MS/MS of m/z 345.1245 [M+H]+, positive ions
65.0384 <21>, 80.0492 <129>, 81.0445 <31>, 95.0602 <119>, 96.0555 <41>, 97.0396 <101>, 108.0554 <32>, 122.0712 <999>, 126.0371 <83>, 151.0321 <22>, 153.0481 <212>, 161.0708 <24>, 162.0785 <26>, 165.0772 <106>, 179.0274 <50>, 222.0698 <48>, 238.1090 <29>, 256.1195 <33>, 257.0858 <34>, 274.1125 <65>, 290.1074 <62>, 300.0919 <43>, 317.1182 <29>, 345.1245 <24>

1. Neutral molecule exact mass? 344.1168
2. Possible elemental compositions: C14H16N8OS (+1.3 ppm), C15H18F2N2O5 (-3.4 ppm), C12H21N6O2PS (-3.5 ppm), C13H26ClFN2OS2 (+3.8 ppm); 43 CHNOPSFCl formulas within 5 ppm
3. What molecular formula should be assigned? C14H16N8OS
4. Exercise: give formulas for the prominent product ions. 165.0772 C7H9N4O+, 126.0371 C6H8NS+, 122.0712 C6H8N3+
5. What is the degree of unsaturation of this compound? 11
6. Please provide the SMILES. Cc1sc(-n2cnnn2)c(C(=O)NCCNc2ncccn2)c1C
7. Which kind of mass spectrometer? Orbitrap ID-X, MSn scans merged into one pseudo-MS2
8. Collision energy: NCE 15/20/40/60 merged
